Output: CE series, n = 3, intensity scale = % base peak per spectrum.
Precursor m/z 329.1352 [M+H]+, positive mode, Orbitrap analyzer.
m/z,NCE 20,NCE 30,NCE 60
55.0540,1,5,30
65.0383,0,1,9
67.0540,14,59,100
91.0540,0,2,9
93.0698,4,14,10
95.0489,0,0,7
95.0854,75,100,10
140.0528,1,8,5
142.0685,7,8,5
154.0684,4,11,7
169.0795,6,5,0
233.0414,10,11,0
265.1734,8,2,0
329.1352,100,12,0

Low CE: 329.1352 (C15H25N2O2S2+) most intense. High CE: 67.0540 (C5H7+) most intense.
formula	C15H24N2O2S2
smiles	CC(C)c1nc(CCNS(=O)(=O)CC2CC3(CC3)C2)cs1
